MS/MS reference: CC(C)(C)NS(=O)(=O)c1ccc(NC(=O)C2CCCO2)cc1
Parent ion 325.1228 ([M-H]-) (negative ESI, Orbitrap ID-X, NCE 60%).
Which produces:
s [>30%]:
92.050 [C6H6N-], 122.024, 189.078 [C11H11NO2-]
m [5-30%]:
67.018 [C4H3O-], 118.029 [C7H4NO-], 134.024, 181.990 [C7H4NO3S-], 190.086 [C11H12NO2-]
